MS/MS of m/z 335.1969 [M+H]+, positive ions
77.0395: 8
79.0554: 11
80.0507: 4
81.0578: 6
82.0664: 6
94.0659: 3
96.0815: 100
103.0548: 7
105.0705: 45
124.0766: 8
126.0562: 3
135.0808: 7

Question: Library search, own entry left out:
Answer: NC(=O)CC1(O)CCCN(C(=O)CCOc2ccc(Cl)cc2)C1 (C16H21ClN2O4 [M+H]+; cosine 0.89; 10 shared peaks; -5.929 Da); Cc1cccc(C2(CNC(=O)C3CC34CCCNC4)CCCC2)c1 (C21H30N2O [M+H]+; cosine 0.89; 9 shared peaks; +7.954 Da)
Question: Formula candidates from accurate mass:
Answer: C18H32ClFS (-0.3 ppm), C18H26N2O4 (+1.1 ppm), C17H31ClO4 (-4.4 ppm), C9H25F3N8S (+6.4 ppm), C15H30N2O4S (-9.0 ppm); 28 CHNOPSFCl formulas within 10 ppm
Question: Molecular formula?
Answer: C18H26N2O4
Question: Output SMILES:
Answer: Cc1cccc(C)c1OCCC(=O)N1CCCC(O)(CC(N)=O)C1
Question: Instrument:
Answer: Bruker timsTOF Pro 2
Question: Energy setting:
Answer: 60 eV
Question: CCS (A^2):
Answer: 181.3
